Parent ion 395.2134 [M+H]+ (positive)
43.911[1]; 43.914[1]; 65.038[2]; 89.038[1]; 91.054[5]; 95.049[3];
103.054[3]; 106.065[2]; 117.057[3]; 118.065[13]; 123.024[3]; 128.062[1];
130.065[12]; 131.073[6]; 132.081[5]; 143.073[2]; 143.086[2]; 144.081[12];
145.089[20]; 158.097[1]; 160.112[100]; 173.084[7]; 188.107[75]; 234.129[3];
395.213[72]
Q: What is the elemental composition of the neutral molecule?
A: C24H27FN2O2
Q: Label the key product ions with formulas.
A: 188.107 C12H14NO+; 160.112 C11H14N+; 145.089 C10H11N+
Q: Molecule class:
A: Organic oxygen compounds > Organooxygen compounds > Carbonyl compounds
Q: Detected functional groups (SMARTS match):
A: lactam; ketone; tertiary amine; benzene ring; piperidine; aryl fluoride
Q: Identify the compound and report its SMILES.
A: C(CN1CCC(C(=O)c2ccc(F)cc2)CC1)N1C(=O)C(C)(C)c2ccccc21
Q: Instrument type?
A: Orbitrap ID-X, MSn scans merged into one pseudo-MS2
Q: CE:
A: merged NCE 20/40/45/60
